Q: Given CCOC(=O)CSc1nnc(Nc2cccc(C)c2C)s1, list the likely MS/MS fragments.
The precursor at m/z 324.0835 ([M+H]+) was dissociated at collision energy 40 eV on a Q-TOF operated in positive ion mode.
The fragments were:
105.070 (rel. 16) (C8H9+)
117.057 (rel. 11)
120.081 (rel. 21) (C8H10N+)
131.073 (rel. 9)
132.076 (rel. 11)
145.076 (rel. 19)
146.084 (rel. 40)
147.092 (rel. 34)
148.076 (rel. 13)
164.053 (rel. 100)
179.065 (rel. 20)
296.052 (rel. 16) (C12H14N3O2S2+)
CCS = 178.1
